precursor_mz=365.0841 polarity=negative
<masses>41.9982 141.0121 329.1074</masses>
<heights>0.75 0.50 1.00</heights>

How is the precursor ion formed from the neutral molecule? [M+Cl]-
Formulas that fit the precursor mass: C16H18N4O2S (-1.1 ppm), C11H18F4N4OS (+2.9 ppm), C9H21ClFN6O2P (+3.3 ppm); 31 CHNOPSFCl formulas within 5 ppm
Formula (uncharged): C16H18N4O2S
Assign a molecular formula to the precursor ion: C16H18ClN4O2S-
Notable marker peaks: 41.9982 = cyanate
From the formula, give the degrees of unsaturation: 10
What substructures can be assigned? urea; furan; thiophene; pyrazole
Canonical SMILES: Cc1cc(C)n(C(CNC(=O)Nc2cccs2)c2ccco2)n1
Instrument: Orbitrap ID-X, MSn scans merged into one pseudo-MS2
Collision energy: merged NCE 15/20/40/60
